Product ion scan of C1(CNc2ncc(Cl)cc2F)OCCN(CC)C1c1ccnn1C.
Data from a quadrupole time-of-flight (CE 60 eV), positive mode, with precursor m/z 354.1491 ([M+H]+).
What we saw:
Big peaks	125.0714; 129.9858; 159.0123
Mid-size peaks	95.0608; 96.0688; 111.9956; 132.0015; 139.0065
